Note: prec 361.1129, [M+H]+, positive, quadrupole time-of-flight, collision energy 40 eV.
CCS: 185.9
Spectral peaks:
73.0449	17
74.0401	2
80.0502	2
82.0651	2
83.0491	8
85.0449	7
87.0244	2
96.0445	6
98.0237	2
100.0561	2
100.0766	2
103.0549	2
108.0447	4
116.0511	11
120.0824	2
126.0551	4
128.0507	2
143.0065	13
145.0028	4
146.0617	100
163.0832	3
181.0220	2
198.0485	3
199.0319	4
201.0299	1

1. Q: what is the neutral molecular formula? C16H19ClF2N2O3
2. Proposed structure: O=C(NC1CCOC1c1ccc(Cl)c(F)c1)N1CCC(F)(CO)C1
